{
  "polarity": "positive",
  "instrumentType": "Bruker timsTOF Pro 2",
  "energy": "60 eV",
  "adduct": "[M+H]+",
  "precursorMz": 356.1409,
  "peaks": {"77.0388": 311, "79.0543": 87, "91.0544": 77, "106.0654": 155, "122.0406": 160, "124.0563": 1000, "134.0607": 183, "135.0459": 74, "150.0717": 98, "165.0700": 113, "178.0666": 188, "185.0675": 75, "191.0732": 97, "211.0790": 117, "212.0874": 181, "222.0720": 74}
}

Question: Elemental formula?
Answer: C19H18FN3O3
Question: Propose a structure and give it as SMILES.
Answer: NC(=O)c1cccc(CNC(=O)C2CC(=O)N(c3ccccc3F)C2)c1
